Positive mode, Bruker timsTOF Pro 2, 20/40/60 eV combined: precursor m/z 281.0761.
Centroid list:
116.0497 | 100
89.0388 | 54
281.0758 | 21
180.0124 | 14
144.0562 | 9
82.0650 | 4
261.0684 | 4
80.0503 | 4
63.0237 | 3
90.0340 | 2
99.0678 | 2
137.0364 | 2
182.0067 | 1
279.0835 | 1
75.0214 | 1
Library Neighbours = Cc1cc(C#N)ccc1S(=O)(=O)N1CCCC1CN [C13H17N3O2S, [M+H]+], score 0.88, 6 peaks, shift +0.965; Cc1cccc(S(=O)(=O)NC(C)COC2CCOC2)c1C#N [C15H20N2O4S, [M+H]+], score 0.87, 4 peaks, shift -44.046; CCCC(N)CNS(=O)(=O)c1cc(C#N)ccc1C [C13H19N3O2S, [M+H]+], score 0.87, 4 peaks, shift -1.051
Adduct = [M+H-H2O]+
Formula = C13H15FN2O3S
Smiles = Cc1ccc(C#N)cc1S(=O)(=O)N1CC(F)CC1CO
